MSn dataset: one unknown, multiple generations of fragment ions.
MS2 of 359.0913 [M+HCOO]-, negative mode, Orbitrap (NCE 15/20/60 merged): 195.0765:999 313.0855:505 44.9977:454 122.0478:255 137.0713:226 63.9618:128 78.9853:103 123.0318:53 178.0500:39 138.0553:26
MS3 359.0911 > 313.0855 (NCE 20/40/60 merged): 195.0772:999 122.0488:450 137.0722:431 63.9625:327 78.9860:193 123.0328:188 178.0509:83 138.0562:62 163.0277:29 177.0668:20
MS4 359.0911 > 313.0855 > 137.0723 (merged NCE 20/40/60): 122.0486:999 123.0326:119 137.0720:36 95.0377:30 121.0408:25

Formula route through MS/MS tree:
C14H19N2O7S- -(CH2O2)-> C13H17N2O5S- -(C6H8O4S)-> C7H9N2O-
- What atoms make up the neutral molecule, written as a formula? C13H18N2O5S
- Report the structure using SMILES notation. COc1cn(CC(=O)NC2CCS(=O)(=O)C2)c(C)cc1=O
